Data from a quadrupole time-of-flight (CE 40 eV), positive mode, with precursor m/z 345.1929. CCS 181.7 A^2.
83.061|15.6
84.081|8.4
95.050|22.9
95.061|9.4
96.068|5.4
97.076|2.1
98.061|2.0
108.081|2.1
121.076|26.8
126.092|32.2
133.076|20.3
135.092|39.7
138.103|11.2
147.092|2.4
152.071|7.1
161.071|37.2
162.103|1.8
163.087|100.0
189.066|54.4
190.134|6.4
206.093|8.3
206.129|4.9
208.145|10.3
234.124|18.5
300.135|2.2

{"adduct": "[M+H]+", "neutral_mass": "344.1848", "candidate_formulas": "C18H24N4O3 (+2.3 ppm), C10H28N6O5S (+4.2 ppm), C11H29FN6OS2 (+8.1 ppm); 41 CHNOPSFCl formulas within 10 ppm", "formula": "C18H24N4O3", "fragments": "189.066 C10H9N2O2+; 163.087 C9H11N2O+; 135.092 C8H11N2+", "rdbe": "9", "smiles": "CCN1C(=O)CCC(C(=O)NCCc2ccco2)C1c1nccn1C"}
